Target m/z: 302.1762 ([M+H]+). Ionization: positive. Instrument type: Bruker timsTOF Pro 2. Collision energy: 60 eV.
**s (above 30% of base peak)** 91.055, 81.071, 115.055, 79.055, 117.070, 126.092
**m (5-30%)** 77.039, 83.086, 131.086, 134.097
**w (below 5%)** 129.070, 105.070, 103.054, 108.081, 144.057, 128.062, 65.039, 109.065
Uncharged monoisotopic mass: 301.1678
What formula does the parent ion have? C18H24NO3+
Which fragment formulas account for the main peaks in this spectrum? 126.092 C7H12NO+; 117.070 C9H9+; 115.055 C9H7+; 91.055 C7H7+; 83.086 C6H11+; 81.071 C6H9+; 79.055 C6H7+; 77.039 C6H5+
Peak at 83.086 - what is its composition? C6H11+
Neutral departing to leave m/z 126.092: C11H12O2
Key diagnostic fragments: 91.055 = benzyl/tropylium; 77.039 = phenyl
Elemental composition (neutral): C18H23NO3
Index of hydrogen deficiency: 8
Structural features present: carboxylic acid; amide; benzene ring
Canonical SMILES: C=CC(CC(=O)NC1CCC(C(=O)O)CC1)c1ccccc1
